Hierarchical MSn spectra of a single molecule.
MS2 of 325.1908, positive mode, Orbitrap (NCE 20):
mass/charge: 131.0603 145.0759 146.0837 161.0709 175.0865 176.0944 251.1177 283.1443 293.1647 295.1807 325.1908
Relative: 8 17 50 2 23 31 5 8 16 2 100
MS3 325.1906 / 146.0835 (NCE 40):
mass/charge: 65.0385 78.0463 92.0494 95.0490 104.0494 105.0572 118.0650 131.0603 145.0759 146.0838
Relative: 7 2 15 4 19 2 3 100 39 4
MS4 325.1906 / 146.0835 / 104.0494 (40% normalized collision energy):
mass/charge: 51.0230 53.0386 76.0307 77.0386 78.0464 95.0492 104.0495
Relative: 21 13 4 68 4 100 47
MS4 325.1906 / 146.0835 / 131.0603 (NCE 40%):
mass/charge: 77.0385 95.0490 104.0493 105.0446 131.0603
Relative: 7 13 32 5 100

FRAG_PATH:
C20H25N2O2+, minus C11H15O2 gives C9H10N2+, minus C2H4N gives C7H6N+
C20H25N2O2+, minus C11H15O2 gives C9H10N2+, minus CH3 gives C8H7N2+
Fragmented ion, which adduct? [M+H]+
Provide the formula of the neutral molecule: C20H24N2O2
Candidate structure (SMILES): COCn1c(COc2cc(C)ccc2C(C)C)nc2ccccc21
Best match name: 2-[(2-isopropyl-5-methylphenoxy)methyl]-1-(methoxymethyl)-1H-benzimidazole
